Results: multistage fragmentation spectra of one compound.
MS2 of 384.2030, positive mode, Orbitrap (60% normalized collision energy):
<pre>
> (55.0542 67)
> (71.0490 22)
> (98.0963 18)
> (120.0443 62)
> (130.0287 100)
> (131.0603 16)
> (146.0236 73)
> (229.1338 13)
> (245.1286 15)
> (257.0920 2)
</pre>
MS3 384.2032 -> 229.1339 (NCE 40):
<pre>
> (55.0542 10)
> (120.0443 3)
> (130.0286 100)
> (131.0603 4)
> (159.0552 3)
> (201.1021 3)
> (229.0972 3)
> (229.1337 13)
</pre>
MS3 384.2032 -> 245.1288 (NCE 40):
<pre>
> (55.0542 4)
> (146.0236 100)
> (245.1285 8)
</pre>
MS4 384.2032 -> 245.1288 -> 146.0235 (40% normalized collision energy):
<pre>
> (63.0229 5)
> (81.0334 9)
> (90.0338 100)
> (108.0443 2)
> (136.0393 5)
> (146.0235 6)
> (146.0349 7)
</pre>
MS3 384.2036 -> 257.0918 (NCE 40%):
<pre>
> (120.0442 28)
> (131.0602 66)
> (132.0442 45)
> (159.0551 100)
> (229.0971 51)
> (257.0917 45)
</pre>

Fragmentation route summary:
C20H26N5O3+ -(C6H9N3O2)-> C14H17N2O+
C20H26N5O3+ -(C6H9N3O)-> C14H17N2O2+ -(C6H13N)-> C8H4NO2+
In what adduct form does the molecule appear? [M+H]+
Which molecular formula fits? C20H25N5O3
In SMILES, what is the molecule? O=C(Nc1ccc(C(=O)N2CCCCCC2)cc1)c1cn(C2CCOC2)nn1
